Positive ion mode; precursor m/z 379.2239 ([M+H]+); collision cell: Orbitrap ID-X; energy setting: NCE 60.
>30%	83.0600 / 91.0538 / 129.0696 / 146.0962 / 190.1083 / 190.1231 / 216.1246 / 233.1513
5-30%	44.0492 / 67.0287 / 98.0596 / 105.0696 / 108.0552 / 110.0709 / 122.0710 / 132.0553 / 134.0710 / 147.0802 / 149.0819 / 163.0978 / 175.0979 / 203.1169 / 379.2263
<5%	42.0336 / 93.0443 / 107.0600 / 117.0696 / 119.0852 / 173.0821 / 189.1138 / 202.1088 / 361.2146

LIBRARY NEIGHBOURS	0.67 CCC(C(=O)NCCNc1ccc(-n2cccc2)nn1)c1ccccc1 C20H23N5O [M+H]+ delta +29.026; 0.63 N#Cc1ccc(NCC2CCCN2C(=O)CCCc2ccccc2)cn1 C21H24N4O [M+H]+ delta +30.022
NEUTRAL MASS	378.2168
FORMULA	C21H26N6O
DIAGNOSTIC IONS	91.0538 = benzyl/tropylium
SMILES	Cc1nc(NCCNC(=O)CCCc2ccccc2)cc(-n2ccnc2C)n1
